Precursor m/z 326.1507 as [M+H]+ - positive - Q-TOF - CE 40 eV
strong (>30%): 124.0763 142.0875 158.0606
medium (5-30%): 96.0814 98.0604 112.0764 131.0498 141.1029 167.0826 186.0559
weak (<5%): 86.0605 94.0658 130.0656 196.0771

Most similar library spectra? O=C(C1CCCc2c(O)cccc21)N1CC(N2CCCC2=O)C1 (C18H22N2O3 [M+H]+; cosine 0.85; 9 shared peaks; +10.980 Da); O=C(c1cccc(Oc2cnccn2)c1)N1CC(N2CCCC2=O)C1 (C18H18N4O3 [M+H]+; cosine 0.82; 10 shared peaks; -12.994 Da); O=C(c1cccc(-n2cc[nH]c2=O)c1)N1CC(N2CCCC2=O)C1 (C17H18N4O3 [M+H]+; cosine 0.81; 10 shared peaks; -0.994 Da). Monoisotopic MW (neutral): 325.1426. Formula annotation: C18H19N3O3. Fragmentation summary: 158.0606 C10H8NO+; 124.0763 C7H10NO+; 96.0814 C6H10N+. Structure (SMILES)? c1c(CC(=O)N2CC(N3CCCC3=O)C2)[nH]c(=O)c2ccccc12.
